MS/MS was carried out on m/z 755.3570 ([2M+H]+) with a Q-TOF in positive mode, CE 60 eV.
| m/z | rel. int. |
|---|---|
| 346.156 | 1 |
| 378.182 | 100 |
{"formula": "C22H23N3O3", "smiles": "COC1CCCN(C(=O)c2ccc(-n3c(C)nc4ccccc4c3=O)cc2)C1", "name": "3-[4-(3-methoxypiperidine-1-carbonyl)phenyl]-2-methyl-3,4-dihydroquinazolin-4-one"}
